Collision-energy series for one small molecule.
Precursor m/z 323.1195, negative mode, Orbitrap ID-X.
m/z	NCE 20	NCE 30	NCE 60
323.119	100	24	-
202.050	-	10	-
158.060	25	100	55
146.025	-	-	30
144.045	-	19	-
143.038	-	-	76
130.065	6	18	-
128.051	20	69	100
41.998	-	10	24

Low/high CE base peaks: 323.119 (C19H16FN2O2-) / 128.051 (C9H6N-).
1. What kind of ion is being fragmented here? [M-H]-
2. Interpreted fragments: 158.060 C10H8NO-, 144.045 C9H6NO-, 143.038 C9H5NO-, 130.065 C9H8N-, 128.051 C9H6N-, 41.998 CNO-
3. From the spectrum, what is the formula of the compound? C19H17FN2O2
4. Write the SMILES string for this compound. COc1ccc2nccc(C(=O)NCCc3ccc(F)cc3)c2c1
